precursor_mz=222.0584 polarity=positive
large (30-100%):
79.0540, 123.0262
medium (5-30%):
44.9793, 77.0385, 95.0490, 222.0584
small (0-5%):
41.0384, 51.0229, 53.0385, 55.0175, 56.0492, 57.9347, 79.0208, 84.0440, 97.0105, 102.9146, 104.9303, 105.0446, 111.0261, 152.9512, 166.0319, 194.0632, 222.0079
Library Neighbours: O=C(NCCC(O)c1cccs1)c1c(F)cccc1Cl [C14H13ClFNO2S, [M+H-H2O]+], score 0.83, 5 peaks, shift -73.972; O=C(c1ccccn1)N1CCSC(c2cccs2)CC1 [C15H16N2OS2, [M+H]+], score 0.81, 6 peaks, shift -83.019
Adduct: [M+H-H2O]+
Candidate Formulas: C11H13NO3S (+0.3 ppm), C9H15F2NS2 (+1.2 ppm), C11H11ClFN3 (-3.6 ppm); 8 CHNOPSFCl formulas within 5 ppm
Formula: C11H13NO3S
Fragments: 123.0262 C7H7S+; 95.0490 C6H7O+; 84.0440 C4H6NO+
Rdbe: 6
Smiles: O=C(O)CCC(=O)N1CCc2sccc2C1
Instrument: Orbitrap ID-X, MSn scans merged into one pseudo-MS2
Collision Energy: stepped or merged NCE 20/30/40/60
